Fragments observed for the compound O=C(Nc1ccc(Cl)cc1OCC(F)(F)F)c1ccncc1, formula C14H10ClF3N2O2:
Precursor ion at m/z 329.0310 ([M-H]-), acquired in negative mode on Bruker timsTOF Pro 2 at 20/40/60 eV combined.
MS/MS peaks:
mz: [132.0095, 135.9964, 163.9912, 167.9864, 183.9978, 246.0209, 309.0258, 329.0312]
I: [140, 142, 171, 999, 308, 267, 226, 968]
Collision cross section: 165.8
